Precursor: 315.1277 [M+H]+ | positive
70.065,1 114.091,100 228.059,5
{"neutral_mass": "314.1201", "candidate_formulas": "C16H18N4OS (+0.9 ppm), C12H23FO6S (+1.5 ppm), C13H25ClFO3P (-3.1 ppm); 22 CHNOPSFCl formulas within 5 ppm", "formula": "C16H18N4OS", "smiles": "c1ccc2c(c1)ccc1nnc(SCCN3CCOCC3)n12", "instrument": "Orbitrap ID-X", "collision_energy": "NCE 30%"}
